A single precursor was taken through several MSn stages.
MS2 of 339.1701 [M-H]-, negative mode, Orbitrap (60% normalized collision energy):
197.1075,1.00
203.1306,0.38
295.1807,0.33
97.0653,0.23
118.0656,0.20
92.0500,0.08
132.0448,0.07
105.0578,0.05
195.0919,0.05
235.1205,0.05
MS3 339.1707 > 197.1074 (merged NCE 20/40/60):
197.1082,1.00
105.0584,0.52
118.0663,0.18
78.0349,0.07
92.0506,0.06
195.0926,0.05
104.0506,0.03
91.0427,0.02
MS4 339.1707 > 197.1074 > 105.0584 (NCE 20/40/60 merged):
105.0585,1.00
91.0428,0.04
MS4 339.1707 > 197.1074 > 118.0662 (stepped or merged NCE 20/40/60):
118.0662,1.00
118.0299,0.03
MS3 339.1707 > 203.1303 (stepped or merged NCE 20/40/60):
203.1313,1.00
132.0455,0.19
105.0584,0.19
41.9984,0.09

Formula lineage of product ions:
C20H23N2O3- -(C7H10O3)-> C13H13N2- -(C6H6N)-> C7H7N-
C20H23N2O3- -(C7H10O3)-> C13H13N2- -(C5H5N)-> C8H8N-
C20H23N2O3- -(C7H6NO2)-> C13H17NO-
Q: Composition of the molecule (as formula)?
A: C20H24N2O3
Q: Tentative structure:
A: CC(C)(CC(=O)O)CC(=O)Nc1cccc(CCc2ccncc2)c1
